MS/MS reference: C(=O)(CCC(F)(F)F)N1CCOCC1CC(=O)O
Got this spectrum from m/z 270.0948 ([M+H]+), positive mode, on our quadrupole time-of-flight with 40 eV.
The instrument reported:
tall [over 30%] | 86.061 [C4H8NO+]
medium [5 to 30%] | 77.021 [C3H3F2+]; 97.027 [C3H4F3+]; 125.022 [C4H4F3O+]
short [up to 5%] | 146.082 [C6H12NO3+]; 168.064 [C6H9F3NO+]; 210.074 [C8H11F3NO2+]
